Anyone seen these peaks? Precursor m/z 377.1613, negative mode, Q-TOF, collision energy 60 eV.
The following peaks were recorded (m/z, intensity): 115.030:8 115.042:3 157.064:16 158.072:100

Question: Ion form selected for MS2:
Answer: [M-H]-
Question: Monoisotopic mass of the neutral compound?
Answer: 378.1692
Question: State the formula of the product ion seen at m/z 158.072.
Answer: C9H8N3-
Question: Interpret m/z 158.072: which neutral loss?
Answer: C12H13NO3
Question: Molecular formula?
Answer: C21H22N4O3
Question: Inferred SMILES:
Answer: N(C(=O)C(C)OC(=O)c1cccc(-c2n[nH]c(C)n2)c1)C(C)c1ccccc1
